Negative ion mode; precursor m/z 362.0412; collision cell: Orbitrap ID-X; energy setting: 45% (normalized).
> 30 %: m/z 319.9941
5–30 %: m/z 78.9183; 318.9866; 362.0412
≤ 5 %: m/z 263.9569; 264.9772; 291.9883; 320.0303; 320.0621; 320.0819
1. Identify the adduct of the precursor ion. [M-H]-
2. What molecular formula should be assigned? C15H15BrFN5
3. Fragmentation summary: 319.9941 C12H8BrFN5-; 318.9866 C12H7BrFN5-; 78.9183 Br-
4. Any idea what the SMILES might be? Cc1nc(-c2cnc(-c3ccc(Br)cc3F)[nH]2)n(C(C)C)n1
